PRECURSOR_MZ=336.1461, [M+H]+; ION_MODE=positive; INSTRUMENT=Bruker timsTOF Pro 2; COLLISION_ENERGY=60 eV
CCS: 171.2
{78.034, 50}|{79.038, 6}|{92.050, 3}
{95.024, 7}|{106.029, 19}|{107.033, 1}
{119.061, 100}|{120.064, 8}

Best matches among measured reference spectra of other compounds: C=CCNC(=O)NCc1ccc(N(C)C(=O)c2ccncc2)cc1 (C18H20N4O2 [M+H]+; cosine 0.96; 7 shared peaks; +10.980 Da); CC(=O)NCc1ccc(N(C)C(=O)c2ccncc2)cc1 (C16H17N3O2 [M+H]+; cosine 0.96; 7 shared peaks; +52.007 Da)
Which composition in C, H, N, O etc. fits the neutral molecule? C18H17N5O2
Major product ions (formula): 119.061 C7H7N2+, 106.029 C6H4NO+, 95.024 C4H3N2O+, 78.034 C5H4N+
Elucidated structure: c1(N(C)C(=O)c2ccncc2)ccc(CNC(=O)c2cc[nH]n2)cc1
